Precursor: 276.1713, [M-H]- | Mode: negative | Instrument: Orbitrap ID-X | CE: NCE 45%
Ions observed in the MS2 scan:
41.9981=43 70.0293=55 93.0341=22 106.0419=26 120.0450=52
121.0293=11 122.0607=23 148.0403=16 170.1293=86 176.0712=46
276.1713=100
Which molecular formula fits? C15H23N3O2. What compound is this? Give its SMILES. CC(C(=O)NCc1cccc(O)c1)N1CCN(C)CC1.
